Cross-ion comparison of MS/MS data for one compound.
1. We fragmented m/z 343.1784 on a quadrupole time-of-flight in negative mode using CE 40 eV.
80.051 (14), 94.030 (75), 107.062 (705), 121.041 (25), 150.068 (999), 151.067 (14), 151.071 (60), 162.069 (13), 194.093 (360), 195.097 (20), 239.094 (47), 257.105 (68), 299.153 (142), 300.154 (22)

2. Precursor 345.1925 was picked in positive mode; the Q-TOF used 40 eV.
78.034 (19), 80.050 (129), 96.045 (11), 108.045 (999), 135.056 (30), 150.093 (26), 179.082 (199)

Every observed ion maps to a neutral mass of 344.1857 from 343.1784 as [M-H]-; 344.1852 from 345.1925 as [M+H]+.
MolecularFormula:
C18H24N4O3
Fragment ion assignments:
from the [M+H]+ precursor, 179.082 C9H11N2O2+, 135.056 C7H7N2O+, 108.045 C6H6NO+, 80.050 C5H6N+
Propose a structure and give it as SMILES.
CC(C)Oc1ncccc1CNC(=O)c1n[nH]c2c1CC(C)OC2C
